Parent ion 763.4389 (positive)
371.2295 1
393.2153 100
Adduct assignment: [2M+Na]+
Monoisotopic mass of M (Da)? 370.2256
Which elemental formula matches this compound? C22H30N2O3
Instrument: Bruker timsTOF Pro 2
Energy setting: stepped 20/40/60 eV
CCS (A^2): 283.4
